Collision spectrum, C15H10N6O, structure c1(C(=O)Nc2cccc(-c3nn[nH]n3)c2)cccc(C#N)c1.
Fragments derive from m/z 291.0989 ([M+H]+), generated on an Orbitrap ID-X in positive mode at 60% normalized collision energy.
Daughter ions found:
| Product m/z | Height |
| ---: | ---: |
| 53.0383 | 3 |
| 65.0382 | 4 |
| 79.0539 | 5 |
| 81.0695 | 10 |
| 90.0335 | 3 |
| 92.0491 | 7 |
| 102.0335 | 9 |
| 120.0440 | 44 |
| 130.0284 | 100 |
| 130.0396 | 55 |
